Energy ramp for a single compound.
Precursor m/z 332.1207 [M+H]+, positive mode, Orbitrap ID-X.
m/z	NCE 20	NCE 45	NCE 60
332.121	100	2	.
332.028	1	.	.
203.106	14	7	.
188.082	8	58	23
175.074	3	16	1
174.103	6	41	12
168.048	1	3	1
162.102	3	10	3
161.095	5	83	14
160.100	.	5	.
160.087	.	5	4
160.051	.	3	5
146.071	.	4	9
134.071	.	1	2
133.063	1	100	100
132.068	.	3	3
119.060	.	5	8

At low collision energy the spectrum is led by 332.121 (C17H16F2N3O2+); at high energy, 133.063 (C7H7N3+) takes over.
Which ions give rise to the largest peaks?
188.082 C10H10N3O+; 175.074 C9H9N3O+; 174.103 C10H12N3+; 162.102 C9H12N3+; 161.095 C9H11N3+; 133.063 C7H7N3+
What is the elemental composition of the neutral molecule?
C17H15F2N3O2
In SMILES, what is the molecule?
CCn1c(NC(=O)COc2ccc(F)cc2F)nc2ccccc21
